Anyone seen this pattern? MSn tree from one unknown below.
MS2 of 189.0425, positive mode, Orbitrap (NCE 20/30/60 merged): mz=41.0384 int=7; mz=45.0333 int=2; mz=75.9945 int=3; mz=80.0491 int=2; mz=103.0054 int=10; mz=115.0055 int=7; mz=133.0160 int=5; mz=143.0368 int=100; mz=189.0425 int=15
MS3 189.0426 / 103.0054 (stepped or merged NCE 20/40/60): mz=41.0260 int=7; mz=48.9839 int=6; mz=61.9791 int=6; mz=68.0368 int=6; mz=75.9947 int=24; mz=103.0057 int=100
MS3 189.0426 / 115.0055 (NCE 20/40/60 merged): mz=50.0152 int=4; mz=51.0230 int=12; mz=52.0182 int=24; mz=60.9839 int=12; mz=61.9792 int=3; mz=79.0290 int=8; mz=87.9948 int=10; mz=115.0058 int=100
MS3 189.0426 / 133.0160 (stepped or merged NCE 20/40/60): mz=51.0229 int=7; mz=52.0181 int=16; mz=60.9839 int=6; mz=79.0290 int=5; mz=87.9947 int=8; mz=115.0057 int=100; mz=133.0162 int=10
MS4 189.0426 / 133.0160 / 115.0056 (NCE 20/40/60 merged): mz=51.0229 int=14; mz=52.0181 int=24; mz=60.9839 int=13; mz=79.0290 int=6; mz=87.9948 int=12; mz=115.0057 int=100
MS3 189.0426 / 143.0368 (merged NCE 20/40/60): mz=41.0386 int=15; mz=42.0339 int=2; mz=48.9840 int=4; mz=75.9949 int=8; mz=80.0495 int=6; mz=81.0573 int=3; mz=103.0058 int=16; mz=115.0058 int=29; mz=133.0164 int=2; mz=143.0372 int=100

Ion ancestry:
C7H10ClN2O2+, minus C4H6O2 gives C3H4ClN2+
C7H10ClN2O2+, minus C3H6O2 gives C4H4ClN2+
C7H10ClN2O2+, minus C3H4O gives C4H6ClN2O+, minus H2O gives C4H4ClN2+
C7H10ClN2O2+, minus CH2O2 gives C6H8ClN2+
PRECURSOR_TYPE: [M+H]+
Formula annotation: C7H9ClN2O2
2D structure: CCC(C(=O)O)n1cc(Cl)cn1
